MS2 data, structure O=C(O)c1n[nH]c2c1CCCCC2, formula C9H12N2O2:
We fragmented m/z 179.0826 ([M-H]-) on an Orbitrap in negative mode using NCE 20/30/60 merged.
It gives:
135.092 100 C8H11N2-
179.082 18 C9H11N2O2-
52.019 7
40.019 5
